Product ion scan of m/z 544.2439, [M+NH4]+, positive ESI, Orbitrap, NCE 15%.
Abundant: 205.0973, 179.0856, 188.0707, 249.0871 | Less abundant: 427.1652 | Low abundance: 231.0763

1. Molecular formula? C31H30N2O6
2. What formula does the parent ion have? C31H34N3O6+
3. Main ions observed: 427.1652 C26H23N2O4+; 249.0871 C12H13N2O4+; 231.0763 C12H11N2O3+; 205.0973 C11H13N2O2+; 188.0707 C11H10NO2+; 179.0856 C14H11+
4. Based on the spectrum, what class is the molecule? Benzenoids / Fluorenes
5. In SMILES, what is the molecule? CC(C)(C)OC(=O)n1cc(CC(NC(=O)OCC2c3ccccc3-c3ccccc32)C(=O)O)c2ccccc21
6. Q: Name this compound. Fmoc-D-Trp(Boc)-OH
